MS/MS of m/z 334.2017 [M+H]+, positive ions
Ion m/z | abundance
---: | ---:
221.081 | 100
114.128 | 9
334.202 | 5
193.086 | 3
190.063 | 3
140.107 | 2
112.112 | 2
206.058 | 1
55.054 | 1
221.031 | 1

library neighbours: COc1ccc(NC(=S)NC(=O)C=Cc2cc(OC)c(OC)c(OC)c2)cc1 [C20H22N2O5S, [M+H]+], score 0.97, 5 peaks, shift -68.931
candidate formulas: C19H27NO4 (+1.2 ppm), C12H24F5N5 (-2.3 ppm), C20H23N5 (-2.8 ppm), C14H28ClN5O2 (+3.8 ppm), C13H28N5O3P (+4.3 ppm); 10 CHNOPSFCl formulas within 5 ppm
formula: C19H27NO4
precursor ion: C19H28NO4+
fragments: 221.081 C12H13O4+; 193.086 C11H13O3+; 190.063 C11H10O3+; 114.128 C7H16N+
class: Cinnamic acids and derivatives
name: Cinoctramide
smiles: COc1cc(C=CC(=O)N2CCCCCCC2)cc(OC)c1OC
instrument: Orbitrap ID-X
collision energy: 30% (normalized)
